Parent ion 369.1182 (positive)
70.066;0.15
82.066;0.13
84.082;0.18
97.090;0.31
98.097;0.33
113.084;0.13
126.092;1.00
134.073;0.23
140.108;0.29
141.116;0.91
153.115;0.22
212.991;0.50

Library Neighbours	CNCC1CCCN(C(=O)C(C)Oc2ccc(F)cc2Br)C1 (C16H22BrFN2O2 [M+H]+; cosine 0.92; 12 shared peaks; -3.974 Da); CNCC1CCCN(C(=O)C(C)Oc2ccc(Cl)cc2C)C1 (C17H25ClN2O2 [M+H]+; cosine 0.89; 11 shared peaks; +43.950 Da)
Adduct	[M+H]+
Formula	C17H25BrN2O2
Diagnostic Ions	84.082 = tetrahydropyridinium (piperidine type)
Groups	amide, secondary amine, benzene ring, piperidine, aryl bromide
Smiles	N1(C(=O)C(C)Oc2ccc(C)cc2Br)CCCC(CNC)C1
Instrument	Bruker timsTOF Pro 2
Collision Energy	40 eV
Ccs	177.0
